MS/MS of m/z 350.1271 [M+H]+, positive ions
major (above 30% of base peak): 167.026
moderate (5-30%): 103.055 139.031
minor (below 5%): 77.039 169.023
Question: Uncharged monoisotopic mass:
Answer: 349.1193
Question: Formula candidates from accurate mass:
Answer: C17H20ClN3O3 (+1.4 ppm), C12H17F6N3O2 (-7.7 ppm), C13H24N3O4PS (-7.7 ppm), C9H25FN5O2PS2 (+7.7 ppm), C9H21ClFN5O6 (+9.7 ppm); 80 CHNOPSFCl formulas within 10 ppm
Question: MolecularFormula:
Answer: C17H20ClN3O3
Question: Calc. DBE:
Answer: 9
Question: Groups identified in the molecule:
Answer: amide; benzene ring; aryl chloride
Question: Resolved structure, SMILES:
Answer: Cc1cc(Cl)c(C(=O)NCc2nnc(C3CCCOC3)o2)cc1C
Question: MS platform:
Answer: Bruker timsTOF Pro 2
Question: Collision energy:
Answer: 40 eV
Question: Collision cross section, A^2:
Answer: 188.2
